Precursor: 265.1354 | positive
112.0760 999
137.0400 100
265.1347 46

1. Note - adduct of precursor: [M+H]+
2. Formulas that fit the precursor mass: C7H17FN8S (+0.1 ppm), C15H21O2P (+0.8 ppm), C11H18F2N2O3 (-1.6 ppm), C14H17FN2O2 (+2.7 ppm), C9H20N4O3S (+9.5 ppm); 13 CHNOPSFCl formulas within 10 ppm
3. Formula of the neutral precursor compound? C14H17FN2O2
4. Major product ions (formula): 137.0400 C8H6FO+; 112.0760 C6H10NO+
5. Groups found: amide, lactam, benzene ring, aryl fluoride
6. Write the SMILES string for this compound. Fc1cc(C(=O)NC2CC(=O)N(CC)C2)ccc1C
7. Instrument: Bruker timsTOF Pro 2
8. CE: 20 eV
9. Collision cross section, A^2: 162.6
